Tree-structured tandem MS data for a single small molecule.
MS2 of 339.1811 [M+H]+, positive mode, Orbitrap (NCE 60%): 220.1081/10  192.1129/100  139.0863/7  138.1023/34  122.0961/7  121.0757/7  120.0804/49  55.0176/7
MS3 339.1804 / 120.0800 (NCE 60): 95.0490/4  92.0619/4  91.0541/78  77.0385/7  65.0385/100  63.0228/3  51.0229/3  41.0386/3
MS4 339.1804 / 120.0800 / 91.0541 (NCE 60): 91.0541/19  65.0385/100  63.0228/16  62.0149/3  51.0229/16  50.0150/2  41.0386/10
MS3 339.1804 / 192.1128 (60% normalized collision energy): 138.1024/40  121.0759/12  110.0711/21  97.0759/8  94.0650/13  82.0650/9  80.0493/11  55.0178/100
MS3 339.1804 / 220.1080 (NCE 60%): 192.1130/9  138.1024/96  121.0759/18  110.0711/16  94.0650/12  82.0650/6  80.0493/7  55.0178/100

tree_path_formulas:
C19H23N4O2+, minus C11H13N3O2 gives C8H10N+, minus CH3N gives C7H7+
C19H23N4O2+, minus C9H9NO gives C10H14N3O+
C19H23N4O2+, minus C8H9N gives C11H14N3O2+
Question: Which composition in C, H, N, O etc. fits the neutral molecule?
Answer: C19H22N4O2
Question: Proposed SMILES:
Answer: Cc1ccc(N2CC(C(=O)Nc3c4c(nn3C)CCC4)CC2=O)cc1
